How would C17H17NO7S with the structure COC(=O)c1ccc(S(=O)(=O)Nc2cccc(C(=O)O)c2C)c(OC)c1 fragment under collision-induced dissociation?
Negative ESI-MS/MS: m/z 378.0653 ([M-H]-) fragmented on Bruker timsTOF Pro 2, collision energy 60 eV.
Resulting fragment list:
105.034:22 105.058:58 106.029:62 107.050:66 120.021:28 121.029:42 122.036:53 133.030:27 135.045:100 150.019:81 165.043:77 166.027:21
Ion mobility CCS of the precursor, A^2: 187.5
